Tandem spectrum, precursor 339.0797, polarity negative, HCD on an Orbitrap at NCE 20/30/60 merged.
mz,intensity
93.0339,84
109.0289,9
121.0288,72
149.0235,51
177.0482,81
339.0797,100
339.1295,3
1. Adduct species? [M-H]-
2. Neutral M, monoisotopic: 340.0882
3. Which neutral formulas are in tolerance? C18H13FN2O4 (+3.1 ppm), C18H16N2O3S (-3.5 ppm), C16H15F3N2OS (+3.7 ppm), C10H18ClFN6O2S (-4.3 ppm), C18H13F5O (-4.9 ppm); 48 CHNOPSFCl formulas within 5 ppm
4. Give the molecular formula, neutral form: C18H16N2O3S
5. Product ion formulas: 177.0482 C9H9N2S-; 149.0235 C8H5O3-; 121.0288 C7H5O2-; 109.0289 C6H5O2-; 93.0339 C6H5O-
6. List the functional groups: amide, benzene ring, thiazole
7. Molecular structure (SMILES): CCc1cccc2sc(NC(=O)C3COc4ccccc4O3)nc12
